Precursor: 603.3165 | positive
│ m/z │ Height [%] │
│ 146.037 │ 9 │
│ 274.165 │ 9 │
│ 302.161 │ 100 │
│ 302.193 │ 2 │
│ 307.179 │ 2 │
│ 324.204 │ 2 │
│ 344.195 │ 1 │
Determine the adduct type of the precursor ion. [2M+H]+. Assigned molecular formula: C15H19N5O2. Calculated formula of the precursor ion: C30H39N10O4+. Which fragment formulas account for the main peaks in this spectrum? 302.161 C15H20N5O2+; 274.165 C14H20N5O+. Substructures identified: amide; lactam; piperazine; imidazole. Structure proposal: CC(C)CC1C(=O)NCCN1C(=O)c1cnc2cccnn12. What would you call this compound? 4-{imidazo[1,2-b]pyridazine-3-carbonyl}-3-(2-methylpropyl)piperazin-2-one. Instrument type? Bruker timsTOF Pro 2. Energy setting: 40 eV. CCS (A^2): 239.2.
